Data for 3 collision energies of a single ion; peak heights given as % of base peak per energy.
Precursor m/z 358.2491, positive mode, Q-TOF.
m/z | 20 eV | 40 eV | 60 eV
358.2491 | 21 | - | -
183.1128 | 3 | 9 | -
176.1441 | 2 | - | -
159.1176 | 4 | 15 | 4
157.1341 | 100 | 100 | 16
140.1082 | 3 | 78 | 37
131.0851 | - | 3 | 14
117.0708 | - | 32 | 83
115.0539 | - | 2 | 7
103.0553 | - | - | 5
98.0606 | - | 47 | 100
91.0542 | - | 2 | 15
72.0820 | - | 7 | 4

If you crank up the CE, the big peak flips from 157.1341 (C8H17N2O+) to 98.0606 (C5H8NO+).
What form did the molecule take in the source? [M+H]+. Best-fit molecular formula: C21H31N3O2. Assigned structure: CCCN1CC(CNC(=O)NCC2CCc3ccccc3CC2)CC1=O.
